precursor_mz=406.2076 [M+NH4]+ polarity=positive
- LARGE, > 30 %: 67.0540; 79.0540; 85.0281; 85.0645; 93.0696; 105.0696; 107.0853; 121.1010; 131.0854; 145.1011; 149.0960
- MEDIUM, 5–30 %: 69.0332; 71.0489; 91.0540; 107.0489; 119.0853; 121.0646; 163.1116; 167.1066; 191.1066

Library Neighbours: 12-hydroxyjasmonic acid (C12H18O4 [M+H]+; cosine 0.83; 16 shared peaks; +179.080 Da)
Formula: C18H28O9
Class: Lipids and lipid-like molecules > Fatty Acyls > Fatty acyl glycosides
Np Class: Fatty acids; Fatty acyl glycosides
Smiles: O=C(O)CC1CCC(=O)C1CC=CCCOC1OC(CO)C(O)C(O)C1O
Reported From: Solanum tuberosum, Origanum vulgare, Origanum dictamnus, Breynia vitis-idaea and 2 more
Instrument: Orbitrap ID-X
Collision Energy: 60% (normalized)
